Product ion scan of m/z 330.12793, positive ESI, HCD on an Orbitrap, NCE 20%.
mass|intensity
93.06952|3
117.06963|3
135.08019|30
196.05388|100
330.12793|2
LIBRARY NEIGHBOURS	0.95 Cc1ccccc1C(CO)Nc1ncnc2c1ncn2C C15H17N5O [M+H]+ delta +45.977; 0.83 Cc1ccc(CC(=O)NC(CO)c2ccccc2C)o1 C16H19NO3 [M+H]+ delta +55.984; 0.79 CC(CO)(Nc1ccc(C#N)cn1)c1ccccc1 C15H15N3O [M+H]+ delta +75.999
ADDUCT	[M+H]+
NEUTRAL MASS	329.1198
FORMULA	C17H19N3O2S
FRAGMENTS	196.05388 C8H10N3OS+; 135.08019 C9H11O+; 117.06963 C9H9+
SMILES	Cc1cn2c(=O)cc(CNC(CO)c3ccccc3C)nc2s1
